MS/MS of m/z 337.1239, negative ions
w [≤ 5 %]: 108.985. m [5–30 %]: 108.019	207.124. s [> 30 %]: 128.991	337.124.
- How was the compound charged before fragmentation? [M-H]-
- What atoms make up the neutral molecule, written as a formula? C16H20ClFN4O
- For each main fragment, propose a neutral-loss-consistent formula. 207.124 C10H15N4O-, 128.991 C6H3ClF-, 108.019 C4H2N3O-
- SMILES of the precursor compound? CCN(CC)CCn1cc(NC(=O)c2ccc(Cl)cc2F)cn1
- Which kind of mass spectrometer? Bruker timsTOF Pro 2
- Which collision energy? 20 eV
- Collision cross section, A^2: 188.0
